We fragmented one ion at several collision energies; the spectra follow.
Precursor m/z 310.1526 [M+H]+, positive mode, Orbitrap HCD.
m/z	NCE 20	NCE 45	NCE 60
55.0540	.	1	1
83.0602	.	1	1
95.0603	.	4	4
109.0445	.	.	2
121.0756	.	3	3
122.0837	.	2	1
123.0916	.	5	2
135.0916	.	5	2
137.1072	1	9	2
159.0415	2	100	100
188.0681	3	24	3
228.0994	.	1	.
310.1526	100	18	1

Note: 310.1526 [C16H19F3N3+] is the top peak at low CE, replaced by 159.0415 [C8H6F3+] once the energy is high.
1. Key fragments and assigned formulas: 188.0681 C9H9F3N+, 159.0415 C8H6F3+
2. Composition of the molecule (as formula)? C16H18F3N3
3. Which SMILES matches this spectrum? Cc1cnn(CC2CN(Cc3ccc(C(F)(F)F)cc3)C2)c1
